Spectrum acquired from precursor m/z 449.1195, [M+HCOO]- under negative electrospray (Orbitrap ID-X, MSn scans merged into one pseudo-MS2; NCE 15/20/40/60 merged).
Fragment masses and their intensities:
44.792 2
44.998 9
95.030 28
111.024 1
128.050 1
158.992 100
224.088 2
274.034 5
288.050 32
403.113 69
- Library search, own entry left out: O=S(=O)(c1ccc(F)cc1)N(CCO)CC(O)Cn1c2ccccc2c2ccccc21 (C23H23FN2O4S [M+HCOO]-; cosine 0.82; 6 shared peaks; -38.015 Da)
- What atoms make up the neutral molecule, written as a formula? C20H21FN2O4S
- Annotated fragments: 403.113 C20H20FN2O4S-, 288.050 C15H11FNO2S-, 158.992 C6H4FO2S-
- What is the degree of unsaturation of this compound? 11
- Molecular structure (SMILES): COCCCNC(=O)Cn1cc(S(=O)(=O)c2ccc(F)cc2)c2ccccc21
